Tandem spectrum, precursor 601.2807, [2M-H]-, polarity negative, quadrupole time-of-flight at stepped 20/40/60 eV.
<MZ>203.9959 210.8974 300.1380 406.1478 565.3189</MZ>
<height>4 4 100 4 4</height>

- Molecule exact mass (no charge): 301.1426
- Suggest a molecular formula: C16H19N3O3
